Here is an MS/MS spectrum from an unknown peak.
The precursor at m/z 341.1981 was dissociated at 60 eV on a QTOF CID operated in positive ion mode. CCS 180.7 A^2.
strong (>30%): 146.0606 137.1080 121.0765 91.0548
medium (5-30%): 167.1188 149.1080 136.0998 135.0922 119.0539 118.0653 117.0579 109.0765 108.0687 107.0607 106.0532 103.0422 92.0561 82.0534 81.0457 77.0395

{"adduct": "[M+H]+", "diagnostic_ions": "91.0548 = benzyl/tropylium; 77.0395 = phenyl", "formula": "C19H24N4O2", "smiles": "CCn1ccnc1C1OCCC1CNCc1ccc(OC)c(C#N)c1", "name": "5-[({[(2R,3S)-2-(1-ethyl-1H-imidazol-2-yl)oxolan-3-yl]methyl}amino)methyl]-2-methoxybenzonitrile"}
